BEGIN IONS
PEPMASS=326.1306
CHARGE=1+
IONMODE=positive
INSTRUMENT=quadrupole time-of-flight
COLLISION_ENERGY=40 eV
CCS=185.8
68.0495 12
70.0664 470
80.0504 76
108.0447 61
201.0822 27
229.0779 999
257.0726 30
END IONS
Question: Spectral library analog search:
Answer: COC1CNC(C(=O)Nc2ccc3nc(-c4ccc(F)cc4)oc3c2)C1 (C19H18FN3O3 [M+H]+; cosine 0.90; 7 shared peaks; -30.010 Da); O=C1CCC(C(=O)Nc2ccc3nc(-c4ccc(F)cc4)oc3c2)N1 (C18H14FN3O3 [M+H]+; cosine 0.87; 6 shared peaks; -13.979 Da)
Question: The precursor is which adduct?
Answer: [M+H]+
Question: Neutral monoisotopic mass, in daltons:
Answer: 325.1227
Question: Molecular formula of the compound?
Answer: C18H16FN3O2
Question: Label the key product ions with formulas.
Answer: 229.0779 C13H10FN2O+, 70.0664 C4H8N+
Question: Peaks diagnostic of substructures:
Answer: 70.0664 = pyrrolinium (proline/pyrrolidine immonium)
Question: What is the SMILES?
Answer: c1cc(F)ccc1-c1nc2ccc(NC(=O)C3CCCN3)cc2o1
